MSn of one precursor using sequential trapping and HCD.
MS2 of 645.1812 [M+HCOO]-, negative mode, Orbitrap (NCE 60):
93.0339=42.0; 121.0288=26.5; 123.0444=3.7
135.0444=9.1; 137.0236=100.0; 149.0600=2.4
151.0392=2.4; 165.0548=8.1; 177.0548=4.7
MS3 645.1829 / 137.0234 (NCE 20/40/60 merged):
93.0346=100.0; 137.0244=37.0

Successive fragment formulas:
C31H33O15-, minus C24H28O12 gives C7H5O3-
{"formula": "C30H32O13", "class": "Lipids and lipid-like molecules > Prenol lipids", "np_class": "Terpenoids / Monoterpenoids", "smiles": "CC12CC3(O)OC(O1)C1(COC(=O)c4ccc(O)cc4)C3CC21OC1OC(COC(=O)c2ccccc2)C(O)C(O)C1O", "name": "Benzoyloxypaeoniflorin", "main_genus": "Paeonia"}
